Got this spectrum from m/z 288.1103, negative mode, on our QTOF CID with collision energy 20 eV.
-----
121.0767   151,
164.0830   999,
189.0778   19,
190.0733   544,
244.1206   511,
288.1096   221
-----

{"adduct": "[M-H]-", "neutral_mass": "289.1175", "formula": "C13H15N5O3", "fragments": "244.1206 C12H14N5O-; 190.0733 C8H8N5O-; 164.0830 C8H10N3O-; 121.0767 C7H9N2-", "rdbe": "9", "smiles": "O=C(O)Cn1ccc(NC(=O)c2cnn(CC3CC3)c2)n1"}
